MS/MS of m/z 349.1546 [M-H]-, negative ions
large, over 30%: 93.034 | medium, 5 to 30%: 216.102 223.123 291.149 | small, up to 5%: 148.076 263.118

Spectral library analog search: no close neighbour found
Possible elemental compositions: C15H23N6O2P (-0.4 ppm), C19H24F2N2S (-2.7 ppm), C21H22N2O3 (-3.3 ppm); 29 CHNOPSFCl formulas within 5 ppm
State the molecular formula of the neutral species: C21H22N2O3
Note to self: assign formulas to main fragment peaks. 291.149 C19H19N2O-; 223.123 C15H15N2-; 148.076 C9H10NO-; 93.034 C6H5O-
Q: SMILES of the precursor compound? O=C(COc1ccccc1)Nc1ccc2c(c1)N(C(=O)C1CC1)CCC2
Instrument: Orbitrap ID-X
Energy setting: NCE 60
